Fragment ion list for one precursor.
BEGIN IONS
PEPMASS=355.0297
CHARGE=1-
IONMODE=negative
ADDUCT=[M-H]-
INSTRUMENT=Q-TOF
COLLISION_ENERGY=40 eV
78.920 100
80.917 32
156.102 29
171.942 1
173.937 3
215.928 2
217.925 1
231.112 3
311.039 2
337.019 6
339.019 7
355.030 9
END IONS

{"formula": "C14H17BrN2O4", "smiles": "Brc1cc(C(=O)N2CCCC(CCC(=O)O)C2)c[nH]c1=O"}
